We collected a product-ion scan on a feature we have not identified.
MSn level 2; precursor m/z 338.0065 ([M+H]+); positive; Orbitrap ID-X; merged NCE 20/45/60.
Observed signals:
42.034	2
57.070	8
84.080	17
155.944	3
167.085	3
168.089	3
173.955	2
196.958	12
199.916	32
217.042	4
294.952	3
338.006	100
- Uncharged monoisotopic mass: 336.9997
- Elemental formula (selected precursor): C12H13BrN5S+
- Determine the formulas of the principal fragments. 217.042 C9H7N5S+; 57.070 C4H9+
- m/z 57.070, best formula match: C4H9+
- What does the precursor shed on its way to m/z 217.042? C3H6Br
- List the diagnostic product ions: 57.070 = butyl cation
- Give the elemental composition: C12H12BrN5S
- Unsaturation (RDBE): 9
- Key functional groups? pyridine; aryl bromide
- Resolved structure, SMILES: CC(C)Cc1nnc2sc(-c3cncc(Br)c3)nn12
